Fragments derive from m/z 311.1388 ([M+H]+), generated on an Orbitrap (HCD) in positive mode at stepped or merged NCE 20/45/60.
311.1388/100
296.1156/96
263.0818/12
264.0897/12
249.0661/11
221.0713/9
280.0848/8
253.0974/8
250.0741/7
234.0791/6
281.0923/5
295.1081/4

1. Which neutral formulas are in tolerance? C8H16F2N8O3 (+0.6 ppm), C18H18N2O3 (-0.7 ppm), C12H19N6O2P (+2.6 ppm), C13H27ClN2S2 (+3.6 ppm); 21 CHNOPSFCl formulas within 5 ppm
2. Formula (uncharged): C18H18N2O3
3. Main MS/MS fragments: 296.1156 C17H16N2O3+, 264.0897 C16H12N2O2+, 263.0818 C16H11N2O2+
4. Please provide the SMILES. COc1ccc(-c2ccnc3c(OC)ccc(N)c23)cc1OC
5. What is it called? 4-(3,4-dimethoxyphenyl)-8-methoxy-5-quinolinylamine
